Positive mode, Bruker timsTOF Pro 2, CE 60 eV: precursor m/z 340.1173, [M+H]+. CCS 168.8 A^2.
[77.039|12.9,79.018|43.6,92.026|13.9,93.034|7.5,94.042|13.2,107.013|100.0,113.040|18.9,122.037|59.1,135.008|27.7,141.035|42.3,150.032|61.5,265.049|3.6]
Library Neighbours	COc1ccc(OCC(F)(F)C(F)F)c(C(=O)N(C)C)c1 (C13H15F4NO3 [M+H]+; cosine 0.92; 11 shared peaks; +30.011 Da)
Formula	C14H17F4NO4
Fragments	150.032 C8H6O3+; 122.037 C7H6O2+; 94.042 C6H6O+
Smiles	COc1ccc(OCC(F)(F)C(F)F)c(C(=O)NCC(C)O)c1
